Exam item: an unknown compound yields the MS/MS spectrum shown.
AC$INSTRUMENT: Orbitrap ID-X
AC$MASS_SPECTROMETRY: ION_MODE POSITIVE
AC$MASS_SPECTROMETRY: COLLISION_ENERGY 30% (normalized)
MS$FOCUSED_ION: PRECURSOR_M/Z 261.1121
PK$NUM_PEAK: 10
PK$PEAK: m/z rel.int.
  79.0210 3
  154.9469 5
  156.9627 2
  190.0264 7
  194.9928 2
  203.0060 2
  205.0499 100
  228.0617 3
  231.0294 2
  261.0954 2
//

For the [M+H]+ case the neutral comes to 261.1121 - 1.0073 = 260.1048 Da.
11 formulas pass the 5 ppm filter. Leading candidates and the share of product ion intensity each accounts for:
C15H16O4 -0.1 ppm, 84%
C13H18F2OS +0.7 ppm, 87%
C8H16N6O2S -2.8 ppm, 87%
Coverage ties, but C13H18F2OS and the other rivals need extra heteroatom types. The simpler C15H16O4 is right (-0.1 ppm; RDBE 8).
Working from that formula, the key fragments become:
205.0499 C11H9O4+, loss of butene (C4H8)
190.0264 C10H6O4+, loss of C5H11
Origin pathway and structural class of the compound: Shikimates and Phenylpropanoids / Coumarins
In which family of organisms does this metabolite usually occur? Rutaceae
It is Cedrelopsin, C15H16O4; SMILES string COc1cc2ccc(=O)oc2c(CC=C(C)C)c1O.
